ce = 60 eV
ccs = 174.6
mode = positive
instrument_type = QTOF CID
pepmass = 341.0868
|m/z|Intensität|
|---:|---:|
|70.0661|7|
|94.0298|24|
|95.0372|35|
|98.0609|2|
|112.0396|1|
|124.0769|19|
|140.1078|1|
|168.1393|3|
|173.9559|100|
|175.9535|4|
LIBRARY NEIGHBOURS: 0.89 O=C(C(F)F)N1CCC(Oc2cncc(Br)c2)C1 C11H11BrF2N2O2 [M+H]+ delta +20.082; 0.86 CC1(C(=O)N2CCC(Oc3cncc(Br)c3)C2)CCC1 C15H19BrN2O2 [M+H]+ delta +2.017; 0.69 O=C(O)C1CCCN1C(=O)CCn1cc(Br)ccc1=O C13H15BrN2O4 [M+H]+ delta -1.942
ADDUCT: [M+H]+
NEUTRAL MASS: 340.0786
FORMULA: C15H21BrN2O2
DIAGNOSTIC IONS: 70.0661 = pyrrolinium (proline/pyrrolidine immonium)
SMILES: CCC(CC)C(=O)N1CCC(Oc2cncc(Br)c2)C1
